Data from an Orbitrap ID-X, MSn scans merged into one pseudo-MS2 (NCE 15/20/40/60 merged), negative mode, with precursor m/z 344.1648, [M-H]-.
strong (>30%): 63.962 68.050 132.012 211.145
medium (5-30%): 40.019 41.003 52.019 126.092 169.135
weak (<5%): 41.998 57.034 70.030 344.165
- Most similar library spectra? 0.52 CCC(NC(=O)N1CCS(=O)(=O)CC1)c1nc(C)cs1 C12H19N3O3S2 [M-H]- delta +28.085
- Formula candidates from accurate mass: C15H27N3O4S (-0.4 ppm), C16H28FN3S2 (+3.5 ppm), C16H23N7S (-4.3 ppm), C10H22F3N7O3 (-4.5 ppm); 23 CHNOPSFCl formulas within 5 ppm
- Deduce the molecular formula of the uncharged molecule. C15H27N3O4S
- For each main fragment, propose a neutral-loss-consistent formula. 132.012 C4H6NO2S-; 68.050 C4H6N-; 63.962 O2S-
- RDB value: 4
- Structure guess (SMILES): CC(C)N1C(=O)CN(C(=O)CC2(C)CCS(=O)(=O)N2)CC1(C)C
